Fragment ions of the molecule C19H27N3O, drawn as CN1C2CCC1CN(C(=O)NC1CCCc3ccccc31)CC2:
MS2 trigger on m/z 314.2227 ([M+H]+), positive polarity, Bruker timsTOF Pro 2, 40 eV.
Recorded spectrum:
131.086 100
167.118 64
141.139 13
91.054 12
111.056 7
184.144 6
125.071 4
113.108 4
98.097 3
99.055 3
129.070 3
113.071 3
116.062 3
110.097 2
139.123 2
